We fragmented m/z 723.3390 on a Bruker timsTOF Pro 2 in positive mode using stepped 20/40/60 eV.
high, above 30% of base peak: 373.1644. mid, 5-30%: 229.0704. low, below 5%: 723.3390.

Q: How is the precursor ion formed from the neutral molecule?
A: [2M+Na]+
Q: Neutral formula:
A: C20H22N4O2
Q: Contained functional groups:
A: amide, benzene ring, pyrazole
Q: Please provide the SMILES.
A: c1(-c2nc(C(=O)NC3(C)CCCc4ccccc43)c(C)o2)cnn(C)c1
